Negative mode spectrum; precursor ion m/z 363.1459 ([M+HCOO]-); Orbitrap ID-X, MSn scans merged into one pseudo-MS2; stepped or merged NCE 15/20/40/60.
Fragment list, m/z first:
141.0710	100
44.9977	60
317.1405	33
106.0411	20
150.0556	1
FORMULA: C19H18N4O
SMILES: O=C(Cc1cccc2ccccc12)NCCn1ccn2nccc12
